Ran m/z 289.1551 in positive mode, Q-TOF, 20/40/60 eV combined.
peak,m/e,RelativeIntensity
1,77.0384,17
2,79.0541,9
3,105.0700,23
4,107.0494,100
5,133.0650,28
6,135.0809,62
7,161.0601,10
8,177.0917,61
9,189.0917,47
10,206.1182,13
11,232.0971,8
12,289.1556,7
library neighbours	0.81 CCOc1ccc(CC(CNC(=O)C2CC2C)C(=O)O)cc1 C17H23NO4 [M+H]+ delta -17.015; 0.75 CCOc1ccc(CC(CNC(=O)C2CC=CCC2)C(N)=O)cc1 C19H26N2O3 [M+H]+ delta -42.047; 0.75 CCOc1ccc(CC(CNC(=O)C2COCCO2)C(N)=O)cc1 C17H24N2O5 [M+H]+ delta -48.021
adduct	[M+H-NH3]+
neutral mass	305.1739
formula	C16H23N3O3
diagnostic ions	107.0494 = hydroxybenzyl; 77.0384 = phenyl
groups	amide, urea, benzene ring
smiles	O=C(N)C(CNC(=O)NC1CC1)Cc1ccc(OCC)cc1
name	3-[(cyclopropylcarbamoyl)amino]-2-[(4-ethoxyphenyl)methyl]propanamide
